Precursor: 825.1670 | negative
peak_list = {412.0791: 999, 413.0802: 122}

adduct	[2M-H]-
neutral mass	413.0868
formula	C20H19N3O3S2
precursor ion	C40H37N6O6S4-
instrument	Bruker timsTOF Pro 2
collision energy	20 eV
ccs	281.4
